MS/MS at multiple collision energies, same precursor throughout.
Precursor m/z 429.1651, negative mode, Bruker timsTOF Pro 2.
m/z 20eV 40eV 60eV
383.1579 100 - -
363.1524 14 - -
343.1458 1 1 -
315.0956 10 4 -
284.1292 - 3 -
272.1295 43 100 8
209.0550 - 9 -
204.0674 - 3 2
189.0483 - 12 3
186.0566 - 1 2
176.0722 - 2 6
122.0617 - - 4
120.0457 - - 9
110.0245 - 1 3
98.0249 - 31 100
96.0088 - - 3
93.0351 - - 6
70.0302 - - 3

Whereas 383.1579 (C19H22F3N2O3-) is the most intense fragment under gentle conditions, 98.0249 (C4H4NO2-) prevails under harsh ones.
{"adduct": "[M+HCOO]-", "fragments": "383.1579 C19H22F3N2O3-; 363.1524 C19H21F2N2O3-; 272.1295 C16H18NO3-; 189.0483 C7H7F2N2O2-; 98.0249 C4H4NO2-", "formula": "C19H23F3N2O3", "smiles": "C1(=O)CC(C(=O)NCc2ccccc2OC2CCCC2)CN1CC(F)(F)F"}
